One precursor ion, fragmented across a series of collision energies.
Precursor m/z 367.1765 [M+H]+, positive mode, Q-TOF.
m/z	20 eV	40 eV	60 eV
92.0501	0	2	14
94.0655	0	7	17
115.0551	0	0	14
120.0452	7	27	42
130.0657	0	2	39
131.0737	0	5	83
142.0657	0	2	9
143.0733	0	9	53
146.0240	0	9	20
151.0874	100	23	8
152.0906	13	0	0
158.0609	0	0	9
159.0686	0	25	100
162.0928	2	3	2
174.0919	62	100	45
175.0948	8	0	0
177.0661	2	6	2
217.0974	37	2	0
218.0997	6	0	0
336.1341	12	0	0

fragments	336.1341 C19H18N3O3+; 217.0974 C12H13N2O2+; 174.0919 C11H12NO+; 151.0874 C8H11N2O+; 146.0240 C8H4NO2+; 143.0733 C10H9N+; 131.0737 C9H9N+; 130.0657 C9H8N+
formula	C20H22N4O3
name	4-({[2-(5-methoxy-1H-indol-3-yl)ethyl]carbamoyl}amino)-N-methylbenzamide
smiles	CNC(=O)c1ccc(NC(=O)NCCc2c[nH]c3ccc(OC)cc23)cc1
